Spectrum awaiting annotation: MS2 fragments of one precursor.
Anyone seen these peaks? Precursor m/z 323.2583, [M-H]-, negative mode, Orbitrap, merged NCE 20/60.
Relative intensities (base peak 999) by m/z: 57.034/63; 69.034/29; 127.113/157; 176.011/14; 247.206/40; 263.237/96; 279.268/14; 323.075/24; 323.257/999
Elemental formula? C20H36O3
Proposed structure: C12(C)CCCC(C)(C)C1CCC(C)(O)C2CCC(C)CC(=O)O
